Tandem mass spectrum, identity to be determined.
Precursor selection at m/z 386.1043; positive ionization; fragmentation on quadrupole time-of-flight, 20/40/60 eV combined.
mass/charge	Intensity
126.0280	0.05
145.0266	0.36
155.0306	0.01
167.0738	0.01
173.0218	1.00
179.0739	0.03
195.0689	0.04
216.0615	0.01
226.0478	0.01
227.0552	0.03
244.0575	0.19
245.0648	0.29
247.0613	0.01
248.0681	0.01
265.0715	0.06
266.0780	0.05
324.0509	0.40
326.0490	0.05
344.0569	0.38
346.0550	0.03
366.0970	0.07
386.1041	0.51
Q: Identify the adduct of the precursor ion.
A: [M+H]+
Q: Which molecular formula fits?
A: C18H18F3NO3S
Q: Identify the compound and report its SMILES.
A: CC(C)N(C(=O)c1cccc(C(F)(F)F)c1)c1ccc(S(C)(=O)=O)cc1
